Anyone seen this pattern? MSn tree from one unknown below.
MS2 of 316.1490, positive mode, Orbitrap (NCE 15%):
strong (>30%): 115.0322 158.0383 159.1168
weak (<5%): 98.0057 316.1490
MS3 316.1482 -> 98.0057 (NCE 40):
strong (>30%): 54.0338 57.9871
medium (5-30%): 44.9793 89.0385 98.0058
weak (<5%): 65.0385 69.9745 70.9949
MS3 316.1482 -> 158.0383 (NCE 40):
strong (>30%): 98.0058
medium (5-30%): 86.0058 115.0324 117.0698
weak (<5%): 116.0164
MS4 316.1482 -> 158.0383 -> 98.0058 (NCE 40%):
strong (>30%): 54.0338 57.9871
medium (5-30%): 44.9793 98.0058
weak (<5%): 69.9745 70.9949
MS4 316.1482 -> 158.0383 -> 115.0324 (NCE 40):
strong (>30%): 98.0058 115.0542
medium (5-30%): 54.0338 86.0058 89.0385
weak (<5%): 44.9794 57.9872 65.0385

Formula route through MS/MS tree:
C17H22N3OS+ -(C13H18N2O)-> C4H4NS+
C17H22N3OS+ -(C12H14)-> C5H8N3OS+ -(CH4N2O)-> C4H4NS+
C17H22N3OS+ -(C12H14)-> C5H8N3OS+ -(CHNO)-> C4H7N2S+
Question: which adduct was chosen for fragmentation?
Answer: [M+H]+
Question: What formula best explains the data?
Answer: C17H21N3OS
Question: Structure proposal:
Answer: N(Cc1nccs1)C(=O)NC1CCC(C)(C)c2ccccc21
